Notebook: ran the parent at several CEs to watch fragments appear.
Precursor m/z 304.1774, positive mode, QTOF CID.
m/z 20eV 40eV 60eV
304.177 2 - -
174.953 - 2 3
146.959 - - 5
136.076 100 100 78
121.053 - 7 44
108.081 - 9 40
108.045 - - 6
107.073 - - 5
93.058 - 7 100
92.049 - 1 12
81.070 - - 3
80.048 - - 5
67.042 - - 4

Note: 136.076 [C8H10NO+] is the top peak at low CE, replaced by 93.058 [C6H7N+] once the energy is high.
{"adduct": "[M+H]+", "fragments": "136.076 C8H10NO+; 121.053 C5H5N4+; 108.081 C7H10N+; 93.058 C6H7N+; 92.049 C6H6N+", "formula": "C15H21N5O2", "smiles": "c1cc(C(=O)N2CC(OC)C(c3c[nH]nn3)C2)c(CC)n1C", "name": "4-[(3S,4S)-1-(2-ethyl-1-methyl-1H-pyrrole-3-carbonyl)-4-methoxypyrrolidin-3-yl]-1H-1,2,3-triazole"}
